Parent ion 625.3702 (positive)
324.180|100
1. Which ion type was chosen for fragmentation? [2M+Na]+
2. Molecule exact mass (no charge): 301.1903
3. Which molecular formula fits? C16H23N5O
4. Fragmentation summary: 324.180 C16H23N5NaO+
5. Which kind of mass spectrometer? Bruker timsTOF Pro 2
6. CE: 60 eV
7. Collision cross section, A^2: 261.4
